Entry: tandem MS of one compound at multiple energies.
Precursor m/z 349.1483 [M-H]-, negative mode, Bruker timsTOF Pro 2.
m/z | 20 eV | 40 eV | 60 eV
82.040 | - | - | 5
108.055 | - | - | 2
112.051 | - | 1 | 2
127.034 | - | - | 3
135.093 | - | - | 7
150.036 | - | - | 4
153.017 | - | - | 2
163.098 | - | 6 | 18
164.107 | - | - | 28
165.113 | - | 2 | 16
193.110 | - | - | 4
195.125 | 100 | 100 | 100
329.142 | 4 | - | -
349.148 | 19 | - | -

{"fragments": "195.125 C9H15N4O-; 165.113 C8H13N4-; 163.098 C8H11N4-", "formula": "C17H20F2N4O2", "smiles": "COCc1n[nH]c(C2CCCCN2C(=O)Cc2ccc(F)cc2F)n1"}
